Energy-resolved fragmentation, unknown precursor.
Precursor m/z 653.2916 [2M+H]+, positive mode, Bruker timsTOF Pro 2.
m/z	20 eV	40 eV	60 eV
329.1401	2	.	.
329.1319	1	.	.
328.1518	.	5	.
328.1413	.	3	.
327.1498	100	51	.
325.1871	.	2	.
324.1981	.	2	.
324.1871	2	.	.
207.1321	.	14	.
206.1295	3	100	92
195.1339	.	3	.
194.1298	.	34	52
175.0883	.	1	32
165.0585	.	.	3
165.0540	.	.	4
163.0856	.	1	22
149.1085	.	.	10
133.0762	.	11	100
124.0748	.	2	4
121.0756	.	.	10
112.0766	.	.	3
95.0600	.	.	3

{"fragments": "206.1295 C11H16N3O+; 194.1298 C10H16N3O+; 175.0883 C10H11N2O+; 163.0856 C9H11N2O+; 133.0762 C8H9N2+; 121.0756 C7H9N2+", "formula": "C14H22N4O3S", "smiles": "CN1C(=O)CCC(CNS(=O)(=O)C2CC2)C1c1cnn(C)c1"}
